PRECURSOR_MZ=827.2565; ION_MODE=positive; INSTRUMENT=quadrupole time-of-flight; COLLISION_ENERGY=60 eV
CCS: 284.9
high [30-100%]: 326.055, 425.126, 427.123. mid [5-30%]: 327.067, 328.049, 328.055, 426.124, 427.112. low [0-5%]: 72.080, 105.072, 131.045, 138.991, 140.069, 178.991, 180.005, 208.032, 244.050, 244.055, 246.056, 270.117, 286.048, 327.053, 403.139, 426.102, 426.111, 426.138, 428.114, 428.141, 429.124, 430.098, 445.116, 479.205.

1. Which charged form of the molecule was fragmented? [2M+Na]+
2. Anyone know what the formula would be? C21H23ClN2O4
3. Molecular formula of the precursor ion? C42H46Cl2N4NaO8+
4. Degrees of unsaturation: 11
5. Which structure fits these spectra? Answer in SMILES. CC(C)C(NC(=O)CC(NC(=O)c1ccccc1Cl)c1ccccc1)C(=O)O
